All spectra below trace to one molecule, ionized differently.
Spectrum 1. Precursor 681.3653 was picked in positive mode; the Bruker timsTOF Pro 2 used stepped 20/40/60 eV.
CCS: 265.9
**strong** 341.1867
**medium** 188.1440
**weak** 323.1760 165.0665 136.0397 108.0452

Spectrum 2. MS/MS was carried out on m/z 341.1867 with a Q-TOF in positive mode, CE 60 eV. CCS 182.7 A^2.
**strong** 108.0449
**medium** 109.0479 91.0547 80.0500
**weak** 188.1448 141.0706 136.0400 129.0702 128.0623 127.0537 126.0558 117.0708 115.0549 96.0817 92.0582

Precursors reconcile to 340.1790 from 681.3653 as [2M+H]+; 340.1794 from 341.1867 as [M+H]+.
- Formula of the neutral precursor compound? C20H24N2O3
- Fragment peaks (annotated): from the [2M+H]+ precursor, 341.1867 C20H25N2O3+; 188.1440 C13H18N+
- Molecular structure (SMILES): Cc1cc(O)nc(C(=O)N2CCC(CO)(Cc3ccccc3)CC2)c1
